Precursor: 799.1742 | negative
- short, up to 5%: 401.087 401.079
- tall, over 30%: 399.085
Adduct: [2M-H]-
Formula: C20H20N2O3S2
Fragments: 399.085 C20H19N2O3S2-
Instrument: Bruker timsTOF Pro 2
Collision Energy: 20 eV
Ccs: 260.3
